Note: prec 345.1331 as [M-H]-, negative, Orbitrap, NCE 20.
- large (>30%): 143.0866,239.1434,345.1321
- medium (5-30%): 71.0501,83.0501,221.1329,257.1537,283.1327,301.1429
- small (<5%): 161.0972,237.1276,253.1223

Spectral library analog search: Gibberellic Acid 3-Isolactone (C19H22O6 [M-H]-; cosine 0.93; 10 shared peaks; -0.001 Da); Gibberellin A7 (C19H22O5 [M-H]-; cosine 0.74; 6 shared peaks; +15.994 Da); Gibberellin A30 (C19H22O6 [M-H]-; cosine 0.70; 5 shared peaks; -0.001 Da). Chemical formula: C19H22O6. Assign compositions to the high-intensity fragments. 239.1434 C17H19O-; 221.1329 C17H17-; 143.0866 C11H11-. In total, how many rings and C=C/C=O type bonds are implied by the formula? 9. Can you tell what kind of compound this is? Diterpenoids. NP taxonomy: Terpenoids; Diterpenoids. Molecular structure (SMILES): C=C1CC23CC1(O)CCC2C12C=CC(O)C(C)(C(=O)O1)C2C3C(=O)O. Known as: Gibberellins. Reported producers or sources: Prunus persica, Prunus davidiana, Prunus cerasus, Prunus avium, among others.
